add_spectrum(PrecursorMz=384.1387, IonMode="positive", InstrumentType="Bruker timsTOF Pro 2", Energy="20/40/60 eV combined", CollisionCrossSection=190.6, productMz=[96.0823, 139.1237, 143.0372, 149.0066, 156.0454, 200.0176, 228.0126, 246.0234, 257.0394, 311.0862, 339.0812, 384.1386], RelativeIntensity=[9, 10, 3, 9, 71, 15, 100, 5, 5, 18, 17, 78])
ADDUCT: [M+H]+
CANDIDATE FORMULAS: C20H21N3O3S (+2.8 ppm), C12H17N9O6 (+3.2 ppm), C10H25ClF2N5O4P (+3.5 ppm), C12H20ClF2N7O3 (+7.8 ppm), C15H26ClNO8 (-8.5 ppm); 112 CHNOPSFCl formulas within 10 ppm
FORMULA: C20H21N3O3S
RDBE: 12
SMILES: CCNC(=O)C1CCN(C(=O)c2csc(-c3cc4ccccc4o3)n2)CC1
